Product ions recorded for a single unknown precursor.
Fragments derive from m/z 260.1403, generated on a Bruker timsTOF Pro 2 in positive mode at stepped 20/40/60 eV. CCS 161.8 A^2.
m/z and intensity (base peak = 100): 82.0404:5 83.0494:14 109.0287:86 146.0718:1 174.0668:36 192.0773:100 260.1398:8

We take [M+H]+, so the intact neutral weighs 260.1403 - 1.0073 = 259.1330 Da.
Formula: C14H17N3O2, +3.7 ppm, RDBE 8 (one of 13 candidates at 10 ppm).
Fragment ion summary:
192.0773 C9H10N3O2+, loss of C5H8
174.0668 C9H8N3O+, loss of C5H10O
109.0287 C6H5O2+, loss of C8H13N3
83.0494 C5H7O+, loss of C9H11N3O
82.0404 C3H4N3+, loss of C11H14O2
Here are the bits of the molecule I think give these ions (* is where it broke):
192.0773 *n1nccc1NC(=O)c1ccoc1C
109.0287 *C(=O)c1ccoc1C
83.0494 *c1ccoc1C
82.0404 *Nc1ccnn1*
All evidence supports C14H17N3O2 with the connectivity Cc1occc1C(=O)Nc1ccnn1C1CCCC1.
